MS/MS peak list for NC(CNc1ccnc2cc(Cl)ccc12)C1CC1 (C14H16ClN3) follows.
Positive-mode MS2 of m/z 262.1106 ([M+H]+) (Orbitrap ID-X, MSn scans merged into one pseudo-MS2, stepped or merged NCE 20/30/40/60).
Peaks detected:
large, > 30 %: 168.0682 [C11H8N2+], 203.0371 [C11H8ClN2+], 245.0840 [C14H14ClN2+], 262.1105 [C14H17ClN3+] | medium, 5–30 %: 67.0542 [C5H7+], 140.0495 [C10H6N+], 144.0682 [C9H8N2+], 163.0183 [C9H6ClN+], 167.0604 [C11H7N2+], 177.0341, 179.0371 [C9H8ClN2+], 191.0371 [C10H8ClN2+], 204.0450 [C11H9ClN2+] | small, ≤ 5 %: 156.0681 [C10H8N2+], 202.0293 [C11H7ClN2+]
